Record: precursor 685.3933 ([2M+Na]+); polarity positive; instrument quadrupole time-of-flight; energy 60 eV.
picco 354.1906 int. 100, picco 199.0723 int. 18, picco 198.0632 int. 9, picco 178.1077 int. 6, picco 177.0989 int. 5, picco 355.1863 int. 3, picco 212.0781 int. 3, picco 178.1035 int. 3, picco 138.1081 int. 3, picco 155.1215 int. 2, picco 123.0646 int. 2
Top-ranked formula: C17H25N5O2
Compound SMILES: Cc1cc(C)c2c(OCC(=O)N(C)C3CCNCC3)nn(C)c2n1
Compound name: N-methyl-N-(piperidin-4-yl)-2-({1,4,6-trimethyl-1H-pyrazolo[3,4-b]pyridin-3-yl}oxy)acetamide
